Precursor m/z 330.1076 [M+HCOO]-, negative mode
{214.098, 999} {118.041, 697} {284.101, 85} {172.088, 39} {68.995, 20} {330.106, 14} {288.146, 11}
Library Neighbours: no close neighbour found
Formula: C13H14F3N3O
Fragments: 284.101 C13H13F3N3O-, 214.098 C12H12N3O-, 172.088 C10H10N3-, 118.041 C6H4N3-
Smiles: N#Cc1cnccc1N1CCCC(O)(C(F)(F)F)CC1
Instrument: Bruker timsTOF Pro 2
Collision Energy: stepped 20/40/60 eV
Ccs: 177.8
